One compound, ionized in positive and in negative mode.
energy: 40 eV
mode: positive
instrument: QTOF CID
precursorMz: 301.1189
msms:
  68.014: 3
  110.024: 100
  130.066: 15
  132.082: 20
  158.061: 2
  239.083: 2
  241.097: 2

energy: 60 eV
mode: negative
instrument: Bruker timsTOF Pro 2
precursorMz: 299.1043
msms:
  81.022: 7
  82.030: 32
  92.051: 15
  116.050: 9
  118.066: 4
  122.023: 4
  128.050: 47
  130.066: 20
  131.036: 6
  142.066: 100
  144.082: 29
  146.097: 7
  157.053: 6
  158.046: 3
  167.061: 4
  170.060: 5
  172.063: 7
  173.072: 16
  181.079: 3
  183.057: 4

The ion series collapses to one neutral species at 300.1116 from 301.1189 as [M+H]+; 300.1116 from 299.1043 as [M-H]-.
Formula: C16H16N2O4
Fragments: from the [M-H]- precursor, 146.097 C10H12N-; 144.082 C10H10N-; 128.050 C9H6N-; 92.051 C6H6N-; 82.030 C4H4NO-
Smiles: Cc1ocnc1C(=O)N1CCC(CC(=O)O)c2ccccc21
